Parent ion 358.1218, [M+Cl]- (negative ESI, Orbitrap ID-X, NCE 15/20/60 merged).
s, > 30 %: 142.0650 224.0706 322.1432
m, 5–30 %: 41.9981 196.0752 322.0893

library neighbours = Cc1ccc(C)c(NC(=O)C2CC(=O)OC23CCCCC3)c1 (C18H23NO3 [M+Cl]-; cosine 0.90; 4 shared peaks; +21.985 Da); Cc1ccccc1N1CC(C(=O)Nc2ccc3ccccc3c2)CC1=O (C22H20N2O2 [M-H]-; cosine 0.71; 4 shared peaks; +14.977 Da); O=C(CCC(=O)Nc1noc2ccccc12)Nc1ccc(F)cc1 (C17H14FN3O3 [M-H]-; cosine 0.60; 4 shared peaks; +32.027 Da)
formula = C20H21NO3
fragments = 41.9981 CNO-
smiles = O=C1CC(C(=O)Nc2cccc3ccccc23)C2(CCCCC2)O1
